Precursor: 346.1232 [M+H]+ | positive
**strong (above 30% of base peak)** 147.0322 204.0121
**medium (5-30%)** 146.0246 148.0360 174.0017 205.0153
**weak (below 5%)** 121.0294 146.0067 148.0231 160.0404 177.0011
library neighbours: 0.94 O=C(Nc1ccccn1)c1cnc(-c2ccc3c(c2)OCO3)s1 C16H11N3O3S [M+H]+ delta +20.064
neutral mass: 345.1147
formula: C17H19N3O3S
precursor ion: C17H20N3O3S+
groups: amide; primary amine; benzene ring; thiazole
smiles: c12ccc(-c3ncc(C(=O)N(C)C(CN)C4CC4)s3)cc1OCO2
instrument: Bruker timsTOF Pro 2
collision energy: 60 eV
ccs: 189.5
